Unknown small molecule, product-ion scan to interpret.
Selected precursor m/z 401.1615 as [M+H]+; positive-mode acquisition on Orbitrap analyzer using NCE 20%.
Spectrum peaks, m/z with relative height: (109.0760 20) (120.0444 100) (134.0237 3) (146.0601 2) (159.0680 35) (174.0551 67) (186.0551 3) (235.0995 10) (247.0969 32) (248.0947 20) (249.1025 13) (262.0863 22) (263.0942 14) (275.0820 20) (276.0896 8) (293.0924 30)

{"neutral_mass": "400.1535", "formula": "C23H20N4O3", "rdbe": "16", "smiles": "Cc1ccnc(NC(c2ccccc2[N+](=O)[O-])c2ccc3ccc(C)nc3c2O)c1", "name": "BoNT-IN-1"}
